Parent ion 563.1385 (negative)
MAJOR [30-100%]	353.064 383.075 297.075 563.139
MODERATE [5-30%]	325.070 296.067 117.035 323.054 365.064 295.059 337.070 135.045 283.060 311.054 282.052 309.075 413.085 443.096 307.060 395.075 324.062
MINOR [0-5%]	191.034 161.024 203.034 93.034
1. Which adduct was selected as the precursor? [M-H]-
2. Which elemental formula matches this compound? C26H28O14
3. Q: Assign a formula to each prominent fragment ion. 383.075 C20H15O8-, 353.064 C19H13O7-, 325.070 C18H13O6-, 297.075 C17H13O5-, 296.067 C17H12O5-
4. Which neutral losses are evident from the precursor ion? C6H12O6 (a hexose) to 383.075
5. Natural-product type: Shikimates and Phenylpropanoids / Flavonoids / Flavones
6. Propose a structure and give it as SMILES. OC1C(c2c(O)c(C3OC(CO)C(O)C(O)C3O)c3oc(-c4ccc(O)cc4)cc(=O)c3c2O)OCC(O)C1O
7. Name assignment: Corymboside
8. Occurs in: Passiflora incarnata, Vicia faba and others
9. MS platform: Orbitrap ID-X, MSn scans merged into one pseudo-MS2
10. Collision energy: stepped or merged NCE 20/40/45/60
